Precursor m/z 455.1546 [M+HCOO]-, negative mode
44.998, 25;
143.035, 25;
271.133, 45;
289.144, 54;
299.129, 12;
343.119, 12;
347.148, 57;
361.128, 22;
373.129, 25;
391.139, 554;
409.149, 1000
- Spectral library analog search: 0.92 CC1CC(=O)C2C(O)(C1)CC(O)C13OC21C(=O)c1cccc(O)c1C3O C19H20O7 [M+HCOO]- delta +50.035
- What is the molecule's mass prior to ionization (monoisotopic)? 410.1577
- Which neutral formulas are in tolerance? C13H29ClF2N4O4S (-0.5 ppm), C15H27ClN4O7 (-1.0 ppm), C24H26O4S (+3.0 ppm), C20H26O9 (-3.1 ppm), C12H27ClN10S2 (+3.4 ppm); 81 CHNOPSFCl formulas within 5 ppm
- Assigned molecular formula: C20H26O9
- Formula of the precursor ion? C21H27O11-
- Which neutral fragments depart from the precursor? CH2O2 (formic acid from the adduct) to 409.149
- Molecule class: Lipids and lipid-like molecules > Prenol lipids > Terpene lactones
- Where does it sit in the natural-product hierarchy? Terpenoids / Triterpenoids
- Best-matching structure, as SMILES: CC1=CC(=O)C(O)C2(C)C1CC1OC(=O)C(O)C3(O)C4(C)OCC13C2C(O)C4O
- Record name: Bruceine D
- MS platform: Orbitrap ID-X
- Collision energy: NCE 20
